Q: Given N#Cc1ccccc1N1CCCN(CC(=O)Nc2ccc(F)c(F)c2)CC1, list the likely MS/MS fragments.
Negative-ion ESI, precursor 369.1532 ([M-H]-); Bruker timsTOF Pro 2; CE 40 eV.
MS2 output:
# M/Z RA assignment
128.032 999 C6H4F2N-
117.046 581 C7H5N2-
143.062 134 C9H7N2-
82.031 99 C4H4NO-
213.085 93 C10H11F2N2O-
211.069 59 C10H9F2N2O-
251.101 42 C13H13F2N2O-
110.062 42 C6H8NO-
168.028 41 C8H4F2NO-
154.012 31 C7H2F2NO-
154.046 29 C8H6F2N-
116.050 25 C8H6N-
